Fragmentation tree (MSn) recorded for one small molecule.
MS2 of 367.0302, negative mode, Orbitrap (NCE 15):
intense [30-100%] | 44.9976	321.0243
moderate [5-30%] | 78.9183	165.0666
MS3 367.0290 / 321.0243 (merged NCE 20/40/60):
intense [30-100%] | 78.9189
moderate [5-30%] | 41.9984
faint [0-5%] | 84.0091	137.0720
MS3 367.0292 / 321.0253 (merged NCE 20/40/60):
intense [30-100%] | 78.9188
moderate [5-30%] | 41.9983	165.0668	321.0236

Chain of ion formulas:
C15H16BrN2O4-, minus CH2O2 gives C14H14BrN2O2-
C15H16BrN2O4-, minus CH2O2 gives C14H14BrN2O2-
Anyone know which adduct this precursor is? [M+HCOO]-. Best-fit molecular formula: C14H15BrN2O2. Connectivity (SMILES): c1(C(O)CNC(=O)c2ccccc2Br)cccn1C.
